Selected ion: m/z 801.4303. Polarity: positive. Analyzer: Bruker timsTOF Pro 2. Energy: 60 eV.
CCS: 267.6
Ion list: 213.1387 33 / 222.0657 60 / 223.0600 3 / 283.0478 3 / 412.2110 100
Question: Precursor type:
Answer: [2M+Na]+
Question: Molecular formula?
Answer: C23H27N5O
Question: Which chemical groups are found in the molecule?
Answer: aniline nitrogen, urea, benzene ring, piperidine, pyrazole
Question: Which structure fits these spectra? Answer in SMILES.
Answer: CN(C(=O)NCc1ccccc1-n1cccn1)C1CCCN(c2ccccc2)C1
